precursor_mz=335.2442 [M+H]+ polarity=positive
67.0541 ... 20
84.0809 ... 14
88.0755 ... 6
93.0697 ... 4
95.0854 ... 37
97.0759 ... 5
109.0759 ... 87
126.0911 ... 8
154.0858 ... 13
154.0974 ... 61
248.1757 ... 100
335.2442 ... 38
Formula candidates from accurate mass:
C18H30N4O2 (+0.1 ppm), C13H31ClN8 (+2.7 ppm), C15H31FN4O3 (-3.3 ppm); 8 CHNOPSFCl formulas within 5 ppm
What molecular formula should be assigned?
C18H30N4O2
Which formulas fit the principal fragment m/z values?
248.1757 C14H22N3O+; 154.0974 C7H12N3O+; 154.0858 C8H12NO2+; 126.0911 C7H12NO+; 109.0759 C6H9N2+; 95.0854 C7H11+; 84.0809 C5H10N+; 67.0541 C5H7+
What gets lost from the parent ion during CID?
C4H9NO (morpholine) to 248.1757
RDB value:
6
Connectivity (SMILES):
Cc1cc(C)n(CC(=O)NCC2(N3CCOCC3)CCCCC2)n1
Instrument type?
Orbitrap ID-X
Collision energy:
stepped or merged NCE 20/30/60
